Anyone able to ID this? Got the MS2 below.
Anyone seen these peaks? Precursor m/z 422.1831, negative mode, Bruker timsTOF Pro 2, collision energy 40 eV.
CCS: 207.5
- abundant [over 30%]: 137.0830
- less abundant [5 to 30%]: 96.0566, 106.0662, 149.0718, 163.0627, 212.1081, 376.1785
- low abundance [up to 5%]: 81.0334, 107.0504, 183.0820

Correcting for [M+HCOO]-, the parent compound comes out at 422.1831 - 44.9982 = 377.1849 Da.
formula_candidates=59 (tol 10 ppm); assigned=C21H23N5O2; error=-0.7 ppm; rdbe=13
Working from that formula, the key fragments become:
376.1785 C21H22N5O2-, loss of formic acid from the adduct (CH2O2)
212.1081 C14H14NO-, loss of C8H10N4O3
163.0627 C7H7N4O-, loss of C15H17NO3
149.0718 C8H9N2O-, loss of C14H15N3O3
137.0830 C6H9N4-, loss of C16H15NO4
106.0662 C7H8N-, loss of C15H16N4O4
96.0566 C4H6N3-, loss of C18H18N2O4
81.0334 C5H5O-, loss of C17H19N5O3
Best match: Cc1cccc(Oc2ccccc2CNC(=O)NC2CCc3ncnn3C2)c1 [C21H23N5O2]
